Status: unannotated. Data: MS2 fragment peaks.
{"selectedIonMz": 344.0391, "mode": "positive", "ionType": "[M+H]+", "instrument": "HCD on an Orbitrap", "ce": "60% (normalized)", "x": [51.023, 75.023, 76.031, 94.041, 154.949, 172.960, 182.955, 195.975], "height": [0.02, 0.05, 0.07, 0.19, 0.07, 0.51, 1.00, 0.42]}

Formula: C16H14BrN3O
Smiles: CC(=Nn1c(C)cc(C)c(C#N)c1=O)c1ccc(Br)cc1
